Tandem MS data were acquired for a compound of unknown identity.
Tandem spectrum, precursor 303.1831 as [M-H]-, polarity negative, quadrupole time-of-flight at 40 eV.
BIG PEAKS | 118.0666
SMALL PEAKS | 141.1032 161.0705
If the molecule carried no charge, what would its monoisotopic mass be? 304.1899. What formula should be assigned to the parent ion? C16H23N4O2-. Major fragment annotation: 141.1032 C7H13N2O-; 118.0666 C8H8N-. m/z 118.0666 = C8H8N-. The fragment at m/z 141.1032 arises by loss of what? C9H10N2O. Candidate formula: C16H24N4O2. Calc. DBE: 7. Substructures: urea, benzene ring. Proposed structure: CC(NC(=O)NC1CCCCC1)c1ccc(NC(N)=O)cc1.
